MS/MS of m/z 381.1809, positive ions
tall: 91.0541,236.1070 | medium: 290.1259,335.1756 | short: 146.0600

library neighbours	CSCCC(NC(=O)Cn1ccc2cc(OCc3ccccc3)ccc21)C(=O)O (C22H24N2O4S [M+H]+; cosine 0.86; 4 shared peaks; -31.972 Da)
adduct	[M+H]+
formula	C22H24N2O4
fragments	335.1756 C21H23N2O2+, 290.1259 C15H18N2O4+, 236.1070 C16H14NO+, 91.0541 C7H7+
diagnostic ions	91.0541 = benzyl/tropylium
smiles	CC(C)C(NC(=O)Cn1ccc2ccc(OCc3ccccc3)cc21)C(=O)O
instrument	Orbitrap ID-X
collision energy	NCE 30%
